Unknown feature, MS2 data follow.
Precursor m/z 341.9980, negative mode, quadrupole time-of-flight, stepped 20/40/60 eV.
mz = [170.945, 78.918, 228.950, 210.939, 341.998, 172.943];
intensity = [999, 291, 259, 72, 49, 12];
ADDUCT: [M-H]-
FORMULA: C13H14BrNO5
SMILES: O=C(O)C1COCCN1C(=O)COc1cccc(Br)c1
